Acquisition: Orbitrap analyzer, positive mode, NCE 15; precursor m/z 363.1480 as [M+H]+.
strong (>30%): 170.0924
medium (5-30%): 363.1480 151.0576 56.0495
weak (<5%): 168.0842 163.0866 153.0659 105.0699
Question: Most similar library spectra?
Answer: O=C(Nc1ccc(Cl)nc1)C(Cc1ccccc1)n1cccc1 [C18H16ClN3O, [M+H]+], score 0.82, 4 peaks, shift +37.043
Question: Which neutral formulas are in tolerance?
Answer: C17H22N4O3S (-1.5 ppm), C14H20F2N4O5 (+1.5 ppm), C16H30Cl2F2S (-1.7 ppm), C17H28ClO4P (-1.8 ppm), C10H19FN10O2S (+2.8 ppm); 47 CHNOPSFCl formulas within 5 ppm
Question: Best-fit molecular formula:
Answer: C17H22N4O3S
Question: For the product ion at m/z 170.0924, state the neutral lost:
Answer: C10H11NOS
Question: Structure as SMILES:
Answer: CSCc1cccc(CNC(=O)NC2CCOC2c2nc(C)no2)c1
